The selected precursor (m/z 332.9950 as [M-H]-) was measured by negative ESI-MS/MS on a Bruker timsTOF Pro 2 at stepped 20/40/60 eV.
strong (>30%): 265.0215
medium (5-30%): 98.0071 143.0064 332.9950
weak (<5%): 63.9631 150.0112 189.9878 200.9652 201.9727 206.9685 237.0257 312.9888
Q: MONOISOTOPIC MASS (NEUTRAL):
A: 334.0013
Q: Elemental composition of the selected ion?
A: C12H11ClFN2O2S2-
Q: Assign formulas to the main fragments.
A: 200.9652 C7H4ClNO2S-, 143.0064 C7H5ClF-, 98.0071 C4H4NS-
Q: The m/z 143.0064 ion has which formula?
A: C7H5ClF-
Q: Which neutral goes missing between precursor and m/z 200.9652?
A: C5H7FNS
Q: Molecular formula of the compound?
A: C12H12ClFN2O2S2
Q: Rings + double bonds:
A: 7
Q: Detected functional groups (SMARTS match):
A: sulfonamide; benzene ring; thiazole; aryl fluoride; aryl chloride
Q: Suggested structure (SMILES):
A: Cc1cnc(CNS(=O)(=O)Cc2cc(Cl)ccc2F)s1
